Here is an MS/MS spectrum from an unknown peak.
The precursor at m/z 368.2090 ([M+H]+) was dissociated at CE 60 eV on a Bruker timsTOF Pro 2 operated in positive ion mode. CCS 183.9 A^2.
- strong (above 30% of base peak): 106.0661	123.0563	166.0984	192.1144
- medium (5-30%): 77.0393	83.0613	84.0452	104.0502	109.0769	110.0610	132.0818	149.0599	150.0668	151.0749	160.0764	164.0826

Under [M+H]+, neutral M equals 368.2090 - 1.0073 = 367.2017 Da.
Neutral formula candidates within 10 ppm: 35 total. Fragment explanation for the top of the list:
C17H26FN5O3 -0.7 ppm, 100%
C18H30N3O3P -2.1 ppm, 100%
C20H25N5O2 +2.4 ppm, 100%
C19H30ClN3O2 -2.5 ppm, 100%
C17H29N5O2S -6.7 ppm, 100%
Equal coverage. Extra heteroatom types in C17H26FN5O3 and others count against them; C20H25N5O2 stands (+2.4 ppm, RDBE 11).
Taking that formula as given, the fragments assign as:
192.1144 C10H14N3O+, loss of C10H12N2O
166.0984 C8H12N3O+, loss of C12H14N2O
150.0668 C7H8N3O+, loss of C13H18N2O
123.0563 C6H7N2O+, loss of C14H19N3O
109.0769 C6H9N2+, loss of C14H17N3O2
106.0661 C7H8N+, loss of C13H18N4O2
83.0613 C4H7N2+, loss of C16H19N3O2
ID: COc1cc(C)nc(N2CCN(C3CCN(c4ccccc4)C3=O)CC2)n1  FORMULA: C20H25N5O2
Record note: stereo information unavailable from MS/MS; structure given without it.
